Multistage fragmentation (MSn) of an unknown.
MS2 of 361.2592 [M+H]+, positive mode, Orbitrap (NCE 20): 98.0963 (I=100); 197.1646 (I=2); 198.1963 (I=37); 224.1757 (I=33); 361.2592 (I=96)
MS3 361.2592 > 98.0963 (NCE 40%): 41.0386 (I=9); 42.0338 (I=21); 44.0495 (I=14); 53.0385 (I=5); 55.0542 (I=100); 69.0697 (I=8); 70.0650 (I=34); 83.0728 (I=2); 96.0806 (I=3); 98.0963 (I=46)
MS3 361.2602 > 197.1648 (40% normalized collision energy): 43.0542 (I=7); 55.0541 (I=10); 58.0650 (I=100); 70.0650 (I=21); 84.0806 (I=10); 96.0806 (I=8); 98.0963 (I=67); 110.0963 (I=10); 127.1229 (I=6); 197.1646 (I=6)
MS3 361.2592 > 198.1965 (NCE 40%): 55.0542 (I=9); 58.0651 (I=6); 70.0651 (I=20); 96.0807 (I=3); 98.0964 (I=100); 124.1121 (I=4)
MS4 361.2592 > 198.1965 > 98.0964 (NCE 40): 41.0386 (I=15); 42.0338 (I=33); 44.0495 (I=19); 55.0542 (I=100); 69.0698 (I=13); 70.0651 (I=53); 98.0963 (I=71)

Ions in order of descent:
C20H33N4O2+ -(C14H21N3O2)-> C6H12N+
C20H33N4O2+ -(C9H12N2O)-> C11H21N2O+
C20H33N4O2+ -(C9H9NO2)-> C11H24N3+ -(C5H12N2)-> C6H12N+
FORMULA: C20H32N4O2
SMILES: COCc1cccc(NC(=O)NC2CCN(C3CCN(C)CC3)CC2)c1
